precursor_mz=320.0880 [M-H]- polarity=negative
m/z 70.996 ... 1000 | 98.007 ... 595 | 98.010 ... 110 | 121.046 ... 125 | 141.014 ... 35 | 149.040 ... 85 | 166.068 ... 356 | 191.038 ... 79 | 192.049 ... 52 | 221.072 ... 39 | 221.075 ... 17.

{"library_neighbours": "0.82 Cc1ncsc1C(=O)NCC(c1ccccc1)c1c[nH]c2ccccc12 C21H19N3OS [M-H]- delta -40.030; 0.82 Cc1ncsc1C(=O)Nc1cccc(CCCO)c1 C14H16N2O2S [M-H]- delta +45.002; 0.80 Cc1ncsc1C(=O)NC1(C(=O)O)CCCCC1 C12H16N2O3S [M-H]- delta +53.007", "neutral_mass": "321.0947", "formula": "C15H16FN3O2S", "precursor_ion": "C15H15FN3O2S-", "fragments": "166.068 C9H9FNO-, 121.046 C8H6F-, 98.007 C4H4NS-", "smiles": "Cc1ncsc1C(=O)NCC(Cc1ccc(F)cc1)C(N)=O", "instrument": "Bruker timsTOF Pro 2", "collision_energy": "40 eV", "ccs": "173.1"}
